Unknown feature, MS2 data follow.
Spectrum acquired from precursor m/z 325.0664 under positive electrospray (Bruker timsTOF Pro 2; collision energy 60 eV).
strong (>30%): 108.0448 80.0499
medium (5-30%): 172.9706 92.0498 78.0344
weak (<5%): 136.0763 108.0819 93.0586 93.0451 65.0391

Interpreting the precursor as [M+H]+ gives M = 325.0664 - 1.0073, i.e. 324.0591 Da.
Allowing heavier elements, C13H17BrN4O fits at +1.7 ppm (RDBE 7).
Fragment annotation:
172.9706 C5H6BrN2+, loss of C8H12N2O
136.0763 C8H10NO+, loss of C5H8BrN3
108.0448 C6H6NO+, loss of C7H12BrN3
93.0451 C5H5N2+, loss of C8H13BrN2O
92.0498 C6H6N+, loss of C7H12BrN3O
80.0499 C5H6N+, loss of C8H12BrN3O
78.0344 C5H4N+, loss of C8H14BrN3O
Putative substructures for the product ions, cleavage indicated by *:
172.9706 *Cc1nn(C)cc1Br
136.0763 *Cc1cccnc1OCC
93.0451 *Cc1nn(C)cc1*
92.0498 *Cc1cccnc1*
Structure: CCOc1ncccc1CNCc1nn(C)cc1Br (C13H17BrN4O).
